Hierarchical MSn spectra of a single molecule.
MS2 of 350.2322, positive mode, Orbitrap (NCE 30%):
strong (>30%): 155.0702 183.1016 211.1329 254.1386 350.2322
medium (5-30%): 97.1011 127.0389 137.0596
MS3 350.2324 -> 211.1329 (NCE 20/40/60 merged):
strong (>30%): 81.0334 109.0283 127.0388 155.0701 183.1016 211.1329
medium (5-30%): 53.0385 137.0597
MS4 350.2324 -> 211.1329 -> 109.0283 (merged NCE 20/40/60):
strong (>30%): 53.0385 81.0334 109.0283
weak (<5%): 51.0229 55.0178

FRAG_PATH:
C20H32NO4+ -(C8H13NO)-> C12H19O3+
1. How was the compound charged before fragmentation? [M+H]+
2. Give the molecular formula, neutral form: C20H31NO4
3. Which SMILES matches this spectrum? CCOc1cc(C(=O)NC2CCCCC2C)cc(OCC)c1OCC
